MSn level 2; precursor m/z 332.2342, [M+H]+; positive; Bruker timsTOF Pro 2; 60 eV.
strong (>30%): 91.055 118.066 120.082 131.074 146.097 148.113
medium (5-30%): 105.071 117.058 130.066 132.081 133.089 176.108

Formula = C19H29N3O2
Smiles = c1ccc(N2CCOCC2)c(CNCC2CN(C3CC3)CCO2)c1
